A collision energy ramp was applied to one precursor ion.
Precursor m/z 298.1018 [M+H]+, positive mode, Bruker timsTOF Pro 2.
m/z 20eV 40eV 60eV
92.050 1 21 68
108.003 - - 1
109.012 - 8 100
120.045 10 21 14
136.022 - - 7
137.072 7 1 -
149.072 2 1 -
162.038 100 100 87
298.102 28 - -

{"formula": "C16H15N3OS", "name": "N-[2-(1,3-benzothiazol-2-yl)ethyl]-2-methylpyridine-3-carboxamide", "smiles": "Cc1ncccc1C(=O)NCCc1nc2ccccc2s1"}
